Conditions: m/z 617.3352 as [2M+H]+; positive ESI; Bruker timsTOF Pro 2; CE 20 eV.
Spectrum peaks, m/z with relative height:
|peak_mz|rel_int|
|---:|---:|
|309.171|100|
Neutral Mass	308.1637
Formula	C18H20N4O
